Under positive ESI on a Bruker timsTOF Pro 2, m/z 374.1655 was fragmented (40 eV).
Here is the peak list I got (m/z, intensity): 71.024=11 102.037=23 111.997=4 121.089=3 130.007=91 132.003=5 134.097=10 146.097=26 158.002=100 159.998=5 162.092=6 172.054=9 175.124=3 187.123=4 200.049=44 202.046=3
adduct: [M+H]+
formula: C18H23N5O2S
smiles: CCCn1c(O)nnc1SCC(=O)N(CCC#N)c1cc(C)cc(C)c1
name: N-(2-cyanoethyl)-N-(3,5-dimethylphenyl)-2-[(5-hydroxy-4-propyl-4H-1,2,4-triazol-3-yl)sulfanyl]acetamide
